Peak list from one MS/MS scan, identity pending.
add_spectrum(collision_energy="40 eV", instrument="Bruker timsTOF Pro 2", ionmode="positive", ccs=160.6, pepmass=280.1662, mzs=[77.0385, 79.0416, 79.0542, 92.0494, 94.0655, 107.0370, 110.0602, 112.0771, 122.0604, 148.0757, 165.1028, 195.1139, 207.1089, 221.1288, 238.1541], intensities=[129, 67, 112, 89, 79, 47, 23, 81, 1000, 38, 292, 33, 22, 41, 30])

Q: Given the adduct [M+H]+, what is the neutral mass? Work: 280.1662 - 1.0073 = 279.1589 Da.
Within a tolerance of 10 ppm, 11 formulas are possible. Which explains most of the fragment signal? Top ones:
C14H21N3O3 +2.3 ppm, 95%
C8H22N7O2P +6.0 ppm, 37%
C12H18FN7 -6.6 ppm, 39%
C14H21F4N -7.5 ppm, 12%
The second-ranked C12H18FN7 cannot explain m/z 221.1288, whereas C14H21N3O3 assigns it as C12H17N2O2+.
In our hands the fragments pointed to C14H21N3O3: +2.3 ppm, RDBE 6.
Interpretation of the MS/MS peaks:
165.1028 C9H13N2O+, loss of C5H9NO2
122.0604 C7H8NO+, loss of C7H14N2O2
112.0771 C6H10NO+, loss of C8H12N2O2
94.0655 C6H8N+, loss of C8H14N2O3
92.0494 C6H6N+, loss of C8H16N2O3
79.0416 C5H5N+, loss of C9H17N2O3
77.0385 C6H5+, loss of C8H17N3O3
Proposed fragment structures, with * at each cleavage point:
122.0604 *Cc1cccc(OC)n1
112.0771 *CC1CN(C*)CCO1
94.0655 *Cc1cccc(*)n1
92.0494 *Cc1cccc(*)n1
Answer: C14H21N3O3, c1ccc(OC)nc1CN1CCOC(CNC(C)=O)C1
